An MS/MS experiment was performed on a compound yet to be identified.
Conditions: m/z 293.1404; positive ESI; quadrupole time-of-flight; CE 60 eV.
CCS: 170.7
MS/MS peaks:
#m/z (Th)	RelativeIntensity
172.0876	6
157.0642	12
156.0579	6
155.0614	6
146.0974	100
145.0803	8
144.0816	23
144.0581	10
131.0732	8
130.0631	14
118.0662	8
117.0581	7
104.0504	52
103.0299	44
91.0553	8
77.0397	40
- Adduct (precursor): [M+H]+
- Which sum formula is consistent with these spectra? C17H16N4O
- Elucidated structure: N#Cc1cccnc1NC1CCCN(c2ccccc2)C1=O
